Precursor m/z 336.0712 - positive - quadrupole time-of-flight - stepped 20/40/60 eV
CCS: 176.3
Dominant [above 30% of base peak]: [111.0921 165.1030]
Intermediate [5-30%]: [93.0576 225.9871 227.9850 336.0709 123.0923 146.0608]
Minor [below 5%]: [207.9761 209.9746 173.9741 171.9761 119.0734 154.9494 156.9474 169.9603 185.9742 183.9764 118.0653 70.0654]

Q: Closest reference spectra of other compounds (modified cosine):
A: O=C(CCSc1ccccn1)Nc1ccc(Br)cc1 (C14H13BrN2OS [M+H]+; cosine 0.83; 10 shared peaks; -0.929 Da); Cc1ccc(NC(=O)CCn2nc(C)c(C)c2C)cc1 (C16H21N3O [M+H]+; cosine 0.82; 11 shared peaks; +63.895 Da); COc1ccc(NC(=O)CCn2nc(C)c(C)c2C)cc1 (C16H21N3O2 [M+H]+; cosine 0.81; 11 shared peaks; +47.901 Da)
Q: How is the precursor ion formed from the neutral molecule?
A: [M+H]+
Q: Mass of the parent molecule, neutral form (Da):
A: 335.0633
Q: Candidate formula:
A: C15H18BrN3O
Q: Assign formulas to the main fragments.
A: 225.9871 C9H9BrNO+, 207.9761 C9H7BrN+, 171.9761 C6H7BrN+, 165.1030 C9H13N2O+, 146.0608 C9H8NO+, 123.0923 C7H11N2+, 111.0921 C6H11N2+, 93.0576 C6H7N+
Q: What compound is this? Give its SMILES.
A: Cc1nn(CCC(=O)Nc2ccc(Br)cc2)c(C)c1C
